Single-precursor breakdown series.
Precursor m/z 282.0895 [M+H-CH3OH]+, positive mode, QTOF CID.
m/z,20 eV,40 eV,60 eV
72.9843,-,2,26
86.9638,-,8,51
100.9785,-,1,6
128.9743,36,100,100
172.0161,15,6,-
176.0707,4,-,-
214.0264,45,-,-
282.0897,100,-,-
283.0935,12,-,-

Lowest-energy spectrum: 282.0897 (C14H17ClNO3+) on top. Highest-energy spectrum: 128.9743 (C5H2ClO2+) on top.
FRAGMENTS	214.0264 C9H9ClNO3+, 172.0161 C7H7ClNO2+, 128.9743 C5H2ClO2+, 72.9843 C3H2Cl+
FORMULA	C15H20ClNO4
SMILES	COC1CCCC1C1COCCN1C(=O)c1ccoc1Cl
